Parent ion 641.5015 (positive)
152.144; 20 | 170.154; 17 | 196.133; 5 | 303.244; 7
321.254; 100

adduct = [2M+H]+
formula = C19H32N2O2
fragments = 321.254 C19H33N2O2+; 303.244 C19H31N2O+; 196.133 C11H18NO2+; 170.154 C10H20NO+; 152.144 C10H18N+
groups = alcohol; urea; piperidine
smiles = O=C(NCC1CC2CCC1C2)N1CCC(O)C(C2CCCC2)C1
name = rac-(3R,4R)-N-({bicyclo[2.2.1]heptan-2-yl}methyl)-3-cyclopentyl-4-hydroxypiperidine-1-carboxamide
instrument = Bruker timsTOF Pro 2
collision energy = stepped 20/40/60 eV
ccs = 264.5
